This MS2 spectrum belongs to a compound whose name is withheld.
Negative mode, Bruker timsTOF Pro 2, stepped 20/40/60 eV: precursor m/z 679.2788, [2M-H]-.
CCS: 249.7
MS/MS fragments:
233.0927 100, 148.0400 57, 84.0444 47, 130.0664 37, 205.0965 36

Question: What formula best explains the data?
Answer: C19H20N2O4
Question: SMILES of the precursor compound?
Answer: CC1Oc2ccccc2N(CC(=O)N(C)Cc2ccc(O)cc2)C1=O
Question: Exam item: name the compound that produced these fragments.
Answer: N-[(4-hydroxyphenyl)methyl]-N-methyl-2-(2-methyl-3-oxo-3,4-dihydro-2H-1,4-benzoxazin-4-yl)acetamide
